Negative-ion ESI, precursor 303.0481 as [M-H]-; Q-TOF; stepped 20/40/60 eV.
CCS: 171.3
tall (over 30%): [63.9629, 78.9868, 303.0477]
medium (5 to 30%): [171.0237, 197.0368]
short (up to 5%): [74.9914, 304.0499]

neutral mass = 304.0551
formula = C11H16N2O4S2
smiles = COCc1nc(C(=O)NC2(C)CCS(=O)(=O)C2)cs1
